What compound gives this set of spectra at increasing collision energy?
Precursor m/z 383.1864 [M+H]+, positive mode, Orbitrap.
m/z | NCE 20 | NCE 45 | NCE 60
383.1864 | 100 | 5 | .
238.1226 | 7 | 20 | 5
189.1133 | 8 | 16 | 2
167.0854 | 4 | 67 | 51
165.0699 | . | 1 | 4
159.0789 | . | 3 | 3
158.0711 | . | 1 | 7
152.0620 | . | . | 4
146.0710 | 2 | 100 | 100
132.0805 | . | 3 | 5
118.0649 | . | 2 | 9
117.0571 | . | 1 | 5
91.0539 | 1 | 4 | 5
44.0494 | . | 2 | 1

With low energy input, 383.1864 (C24H23N4O+) is the prominent product ion; with high energy input, 146.0710 (C8H8N3+) is.
Q: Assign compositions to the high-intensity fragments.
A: 238.1226 C16H16NO+; 189.1133 C10H13N4+; 167.0854 C13H11+; 146.0710 C8H8N3+
Q: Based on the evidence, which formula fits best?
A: C24H22N4O
Q: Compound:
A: 2,2-diphenyl-N-{2-[4-(pyridin-3-yl)-1H-pyrazol-1-yl]ethyl}acetamide
Q: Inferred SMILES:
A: O=C(NCCn1cc(-c2cccnc2)cn1)C(c1ccccc1)c1ccccc1
